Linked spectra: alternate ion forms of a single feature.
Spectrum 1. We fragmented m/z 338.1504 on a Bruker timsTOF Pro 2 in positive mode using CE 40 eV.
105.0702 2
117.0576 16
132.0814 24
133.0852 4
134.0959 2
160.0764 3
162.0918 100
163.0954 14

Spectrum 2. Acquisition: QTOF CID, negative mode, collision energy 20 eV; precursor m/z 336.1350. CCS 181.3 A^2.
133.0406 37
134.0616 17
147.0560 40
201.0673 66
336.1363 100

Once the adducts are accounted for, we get 337.1431 from 338.1504 as [M+H]+; 337.1423 from 336.1350 as [M-H]-.
1. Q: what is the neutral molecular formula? C19H19N3O3
2. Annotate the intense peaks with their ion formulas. from the [M-H]- precursor, 201.0673 C11H9N2O2-; 147.0560 C8H7N2O-; 134.0616 C8H8NO-; 133.0406 C7H5N2O-
3. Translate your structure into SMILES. O1Cc2ccc(NC(C)C(=O)N3CC(=O)Nc4ccccc43)cc2C1
